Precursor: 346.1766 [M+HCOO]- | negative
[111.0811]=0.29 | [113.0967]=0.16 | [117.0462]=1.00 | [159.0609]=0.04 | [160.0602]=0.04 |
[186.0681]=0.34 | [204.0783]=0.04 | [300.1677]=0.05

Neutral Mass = 301.1790
Formula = C17H23N3O2
Smiles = O=C(NCCOC1CCCCCC1)c1ccc2nccn2c1
Instrument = Bruker timsTOF Pro 2
Collision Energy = 40 eV
Ccs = 184.3
